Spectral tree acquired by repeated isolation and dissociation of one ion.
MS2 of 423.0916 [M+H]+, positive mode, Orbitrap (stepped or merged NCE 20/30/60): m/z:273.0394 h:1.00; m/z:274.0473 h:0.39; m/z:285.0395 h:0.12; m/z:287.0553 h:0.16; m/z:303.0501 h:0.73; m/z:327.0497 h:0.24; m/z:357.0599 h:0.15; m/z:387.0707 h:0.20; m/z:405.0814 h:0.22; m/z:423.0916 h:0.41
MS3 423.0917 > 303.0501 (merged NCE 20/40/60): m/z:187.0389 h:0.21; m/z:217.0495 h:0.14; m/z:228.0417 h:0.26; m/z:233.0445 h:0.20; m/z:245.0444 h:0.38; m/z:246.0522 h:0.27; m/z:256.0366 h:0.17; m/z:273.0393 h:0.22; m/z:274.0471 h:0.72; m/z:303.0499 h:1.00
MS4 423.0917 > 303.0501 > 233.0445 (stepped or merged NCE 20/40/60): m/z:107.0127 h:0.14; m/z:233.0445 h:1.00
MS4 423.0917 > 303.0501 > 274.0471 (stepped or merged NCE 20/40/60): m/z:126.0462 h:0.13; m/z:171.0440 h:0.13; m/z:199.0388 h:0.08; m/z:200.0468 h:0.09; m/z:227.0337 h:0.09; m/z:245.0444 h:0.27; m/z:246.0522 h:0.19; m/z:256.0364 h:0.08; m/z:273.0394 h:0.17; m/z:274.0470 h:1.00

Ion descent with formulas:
C19H19O11+ -(C4H8O4)-> C15H11O7+ -(C3H2O2)-> C12H9O5+
C19H19O11+ -(C4H8O4)-> C15H11O7+ -(CHO)-> C14H10O6+
Molecular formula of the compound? C19H18O11. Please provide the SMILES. O=c1c2cc(O)c(O)cc2oc2c(C3OC(CO)C(O)C(O)C3O)c(O)cc(O)c12. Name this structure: Isomangiferin. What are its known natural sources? Iris domestica, Mangifera indica, Hypericum sikokumontanum, Hypericum maculatum and 50 more.
